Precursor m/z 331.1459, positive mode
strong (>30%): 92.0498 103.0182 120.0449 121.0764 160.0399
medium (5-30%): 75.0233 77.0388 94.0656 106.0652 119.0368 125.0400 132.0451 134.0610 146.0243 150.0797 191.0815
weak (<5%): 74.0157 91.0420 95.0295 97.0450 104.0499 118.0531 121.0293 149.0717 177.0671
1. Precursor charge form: [M+H]+
2. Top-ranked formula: C18H19FN2O3
3. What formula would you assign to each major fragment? 121.0764 C7H9N2+, 120.0449 C7H6NO+, 92.0498 C6H6N+
4. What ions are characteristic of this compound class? 77.0388 = phenyl
5. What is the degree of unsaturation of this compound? 10
6. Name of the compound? 4-[4-(2-fluorophenoxy)butanamido]-N-methylbenzamide
7. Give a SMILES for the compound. CNC(=O)c1ccc(NC(=O)CCCOc2ccccc2F)cc1
8. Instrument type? Bruker timsTOF Pro 2
9. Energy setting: 60 eV
10. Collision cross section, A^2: 183.8
